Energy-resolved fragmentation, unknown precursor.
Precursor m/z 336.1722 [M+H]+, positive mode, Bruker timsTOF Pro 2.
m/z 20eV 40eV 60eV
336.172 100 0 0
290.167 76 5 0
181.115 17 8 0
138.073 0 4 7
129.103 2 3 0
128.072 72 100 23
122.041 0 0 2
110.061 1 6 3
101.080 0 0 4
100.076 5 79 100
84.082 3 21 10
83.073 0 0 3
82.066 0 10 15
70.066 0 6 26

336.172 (C17H23FN3O3+) is most intense at low collision energy but is overtaken by 100.076 (C5H10NO+) at high collision energy.
1. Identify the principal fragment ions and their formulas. 290.167 C16H21FN3O+; 181.115 C10H14FN2+; 128.072 C6H10NO2+; 100.076 C5H10NO+; 84.082 C5H10N+; 82.066 C5H8N+; 70.066 C4H8N+
2. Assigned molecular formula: C17H22FN3O3
3. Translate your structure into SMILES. O=C(O)C1CCCN1CC(=O)N1CCN(c2ccccc2F)CC1
